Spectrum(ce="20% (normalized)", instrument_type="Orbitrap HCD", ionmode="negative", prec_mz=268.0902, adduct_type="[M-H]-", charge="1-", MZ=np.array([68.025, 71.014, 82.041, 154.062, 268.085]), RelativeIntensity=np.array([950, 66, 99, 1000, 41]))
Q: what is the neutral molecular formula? C12H13F2N3O2
What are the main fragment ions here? 154.062 C6H8N3O2-; 82.041 C3H4N3-; 71.014 C3H3O2-; 68.025 C2H2N3-
Any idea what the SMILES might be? CC(O)C(O)(Cn1cncn1)c1ccc(F)cc1F
